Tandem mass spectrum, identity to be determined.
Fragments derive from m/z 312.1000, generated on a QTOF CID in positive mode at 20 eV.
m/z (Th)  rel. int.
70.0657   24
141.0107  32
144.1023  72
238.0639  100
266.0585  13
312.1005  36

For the [M+H]+ case the neutral comes to 312.1000 - 1.0073 = 311.0927 Da.
Mass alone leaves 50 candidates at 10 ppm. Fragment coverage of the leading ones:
C10H15F2N3O6 -0.5 ppm, 100%
C15H18ClNO4 +0.9 ppm, 100%
C14H18NO5P +1.5 ppm, 100%
Fragment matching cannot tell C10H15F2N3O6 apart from C15H18ClNO4; the correct formula is C15H18ClNO4 (+0.9 ppm, RDBE 7).
Top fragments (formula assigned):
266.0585 C13H13ClNO3+, loss of ethanol (C2H6O)
238.0639 C12H13ClNO2+, loss of C3H6O2 (methyl acetate or propionic acid)
144.1023 C7H14NO2+, loss of C8H5ClO2
141.0107 C7H6ClO+, loss of C8H13NO3
70.0657 C4H8N+, loss of C11H11ClO4; pyrrolinium (proline/pyrrolidine immonium)
Rough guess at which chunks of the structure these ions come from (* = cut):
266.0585 *C(=O)C1CCCN1C(=O)Cc1ccc(O)cc1Cl
238.0639 *C1CCCN1C(=O)Cc1ccc(O)cc1Cl
144.1023 *N1CCCC1C(=O)OCC
141.0107 *Cc1ccc(O)cc1Cl
The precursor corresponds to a C15H18ClNO4 species with structure Oc1ccc(CC(=O)N2CCCC2C(=O)OCC)c(Cl)c1.
